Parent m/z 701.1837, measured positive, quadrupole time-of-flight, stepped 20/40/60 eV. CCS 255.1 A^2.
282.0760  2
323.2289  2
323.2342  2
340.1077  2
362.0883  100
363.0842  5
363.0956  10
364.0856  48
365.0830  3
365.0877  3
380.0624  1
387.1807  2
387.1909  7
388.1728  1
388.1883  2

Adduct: [2M+Na]+
Neutral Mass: 339.0986
Formula: C15H18ClN3O4
